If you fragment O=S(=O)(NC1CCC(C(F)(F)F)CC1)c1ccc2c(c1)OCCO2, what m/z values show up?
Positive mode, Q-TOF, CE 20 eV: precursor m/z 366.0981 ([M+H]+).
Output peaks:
(135.0445 9) C8H7O2+;(136.0525 7);(151.0395 3);(199.0066 82) C8H7O4S+;(216.0331 100) C8H10NO4S+;(366.0995 4) C15H19F3NO4S+
